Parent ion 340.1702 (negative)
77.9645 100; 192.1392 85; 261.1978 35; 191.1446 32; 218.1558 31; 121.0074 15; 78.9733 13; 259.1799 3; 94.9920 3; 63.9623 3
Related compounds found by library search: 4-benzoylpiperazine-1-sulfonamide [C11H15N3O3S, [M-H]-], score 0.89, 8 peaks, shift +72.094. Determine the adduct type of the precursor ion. [M-H]-. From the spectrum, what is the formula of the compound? C16H27N3O3S. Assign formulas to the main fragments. 261.1978 C16H25N2O-; 192.1392 C12H18NO-; 77.9645 NO2S-. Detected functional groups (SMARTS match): amide; sulfonamide; piperazine. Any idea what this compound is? 4-(3-methyladamantane-1-carbonyl)piperazine-1-sulfonamide. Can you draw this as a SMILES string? CC12CC3CC(C1)CC(C(=O)N1CCN(S(N)(=O)=O)CC1)(C3)C2. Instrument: Bruker timsTOF Pro 2. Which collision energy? 60 eV. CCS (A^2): 191.4.
